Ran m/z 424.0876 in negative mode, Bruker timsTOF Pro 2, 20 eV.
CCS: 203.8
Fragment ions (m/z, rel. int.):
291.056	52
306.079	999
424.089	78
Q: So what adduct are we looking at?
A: [M-H]-
Q: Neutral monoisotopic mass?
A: 425.0933
Q: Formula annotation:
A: C22H19NO6S
Q: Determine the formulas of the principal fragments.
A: 291.056 C14H13NO4S-
Q: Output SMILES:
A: COc1ccc(C2c3c(oc4ccccc4c3=O)C(=O)N2C2CCS(=O)(=O)C2)cc1
